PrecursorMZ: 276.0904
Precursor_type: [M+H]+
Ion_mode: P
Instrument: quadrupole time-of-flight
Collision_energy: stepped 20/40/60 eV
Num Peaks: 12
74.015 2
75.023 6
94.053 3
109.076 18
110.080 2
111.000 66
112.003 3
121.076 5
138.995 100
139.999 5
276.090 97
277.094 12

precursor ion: C14H15ClN3O+
formula: C14H14ClN3O
groups: amide, benzene ring, imidazole, aryl chloride
name: 5-(3-chlorobenzoyl)-1-methyl-1H,4H,5H,6H,7H-imidazo[4,5-c]pyridine
smiles: Cn1cnc2c1CCN(C(=O)c1cccc(Cl)c1)C2
